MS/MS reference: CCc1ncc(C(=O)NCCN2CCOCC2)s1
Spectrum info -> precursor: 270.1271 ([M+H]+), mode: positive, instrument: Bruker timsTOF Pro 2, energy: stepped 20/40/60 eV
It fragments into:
112.022|79
114.092|3
140.017|39
183.059|100
185.056|6
270.127|30
Ion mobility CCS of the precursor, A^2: 163.8
